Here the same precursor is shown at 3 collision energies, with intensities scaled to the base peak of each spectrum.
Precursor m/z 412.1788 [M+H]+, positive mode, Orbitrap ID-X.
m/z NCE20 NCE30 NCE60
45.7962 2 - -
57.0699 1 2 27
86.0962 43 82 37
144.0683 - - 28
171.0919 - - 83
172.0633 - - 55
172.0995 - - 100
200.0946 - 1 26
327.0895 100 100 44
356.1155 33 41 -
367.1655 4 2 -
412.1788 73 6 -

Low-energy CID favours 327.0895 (C18H16ClN2O2+), whereas high-energy CID favours 172.0995 (C11H12N2+).
FRAGMENTS: 356.1155 C19H19ClN3O2+; 327.0895 C18H16ClN2O2+; 172.0995 C11H12N2+; 171.0919 C11H11N2+; 144.0683 C9H8N2+; 86.0962 C5H12N+; 57.0699 C4H9+
FORMULA: C23H26ClN3O2
SMILES: CC(C)(C)N1CC(c2nc3ccccc3n2CCOc2ccccc2Cl)CC1=O
